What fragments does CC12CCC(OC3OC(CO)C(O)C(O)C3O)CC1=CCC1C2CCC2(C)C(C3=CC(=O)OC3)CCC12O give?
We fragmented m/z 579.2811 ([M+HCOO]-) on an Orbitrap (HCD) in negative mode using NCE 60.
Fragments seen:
#m/z (Th),norm. int.,ion
44.9978,1.000,CHO2-
59.0135,0.674,C2H3O2-
71.0135,0.339,C3H3O2-
85.0292,0.070,C4H5O2-
89.0241,0.104,C3H5O3-
101.0241,0.091,C4H5O3-
113.0239,0.061,C5H5O3-
